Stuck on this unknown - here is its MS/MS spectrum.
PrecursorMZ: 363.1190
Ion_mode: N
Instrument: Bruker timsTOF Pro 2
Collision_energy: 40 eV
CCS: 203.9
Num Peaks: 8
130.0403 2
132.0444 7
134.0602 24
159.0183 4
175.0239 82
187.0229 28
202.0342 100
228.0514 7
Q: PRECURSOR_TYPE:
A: [M-H]-
Q: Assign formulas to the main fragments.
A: 202.0342 C6H3F3N5-; 187.0229 C6H2F3N4-; 134.0602 C8H8NO-
Q: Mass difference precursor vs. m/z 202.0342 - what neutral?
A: C10H11NO
Q: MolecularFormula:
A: C16H15F3N6O
Q: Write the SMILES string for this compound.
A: Oc1ccccc1N1CCN(c2ccc3nnc(C(F)(F)F)n3n2)CC1
